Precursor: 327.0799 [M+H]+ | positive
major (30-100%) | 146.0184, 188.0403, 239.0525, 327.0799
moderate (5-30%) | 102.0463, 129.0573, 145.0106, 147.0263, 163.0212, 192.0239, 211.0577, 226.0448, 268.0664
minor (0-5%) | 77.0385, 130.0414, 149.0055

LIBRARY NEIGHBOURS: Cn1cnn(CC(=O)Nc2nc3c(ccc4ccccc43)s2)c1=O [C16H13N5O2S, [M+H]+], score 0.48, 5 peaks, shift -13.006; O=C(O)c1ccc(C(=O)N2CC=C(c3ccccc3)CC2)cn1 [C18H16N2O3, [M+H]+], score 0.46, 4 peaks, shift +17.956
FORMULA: C17H14N2O3S
PRECURSOR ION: C17H15N2O3S+
FRAGMENTS: 268.0664 C15H12N2OS+; 188.0403 C10H8N2S+; 77.0385 C6H5+
SMILES: Nc1nc(-c2ccc(Oc3ccccc3)cc2)c(CC(=O)O)s1
INSTRUMENT: Orbitrap ID-X, MSn scans merged into one pseudo-MS2
COLLISION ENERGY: NCE 20/40/45/60 merged
